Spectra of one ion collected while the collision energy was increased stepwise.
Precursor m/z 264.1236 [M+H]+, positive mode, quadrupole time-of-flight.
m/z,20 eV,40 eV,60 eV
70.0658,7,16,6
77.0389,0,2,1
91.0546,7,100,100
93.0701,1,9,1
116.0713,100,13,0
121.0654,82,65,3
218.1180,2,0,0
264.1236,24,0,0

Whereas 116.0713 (C5H10NO2+) is the most intense fragment under gentle conditions, 91.0546 (C7H7+) prevails under harsh ones.
1. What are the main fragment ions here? 121.0654 C8H9O+; 116.0713 C5H10NO2+; 91.0546 C7H7+; 70.0658 C4H8N+
2. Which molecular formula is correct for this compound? C14H17NO4
3. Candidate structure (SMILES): COc1ccccc1CC(=O)N1CCCC1C(=O)O
